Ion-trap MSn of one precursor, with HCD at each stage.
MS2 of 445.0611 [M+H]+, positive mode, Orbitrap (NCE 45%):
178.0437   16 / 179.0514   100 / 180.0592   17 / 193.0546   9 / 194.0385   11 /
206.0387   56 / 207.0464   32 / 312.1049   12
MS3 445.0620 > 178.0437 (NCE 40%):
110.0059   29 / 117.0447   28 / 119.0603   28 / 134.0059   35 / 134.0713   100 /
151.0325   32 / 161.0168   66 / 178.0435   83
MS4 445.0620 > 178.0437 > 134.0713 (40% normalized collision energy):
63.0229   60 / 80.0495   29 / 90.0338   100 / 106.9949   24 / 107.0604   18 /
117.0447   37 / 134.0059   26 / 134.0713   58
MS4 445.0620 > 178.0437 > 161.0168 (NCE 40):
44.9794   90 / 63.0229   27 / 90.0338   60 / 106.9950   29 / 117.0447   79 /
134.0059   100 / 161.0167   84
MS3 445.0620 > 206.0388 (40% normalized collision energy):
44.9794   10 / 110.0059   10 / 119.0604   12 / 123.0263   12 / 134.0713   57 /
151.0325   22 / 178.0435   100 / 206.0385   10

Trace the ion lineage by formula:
C17H16F3N4O3S2+ -(C8H8F3NO2S)-> C9H8N3OS+
State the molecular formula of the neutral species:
C17H15F3N4O3S2
Give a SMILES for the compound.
Cc1nnc2sc(C(=O)NCc3ccc(S(=O)(=O)C(F)(F)F)cc3)c(N)c2c1C
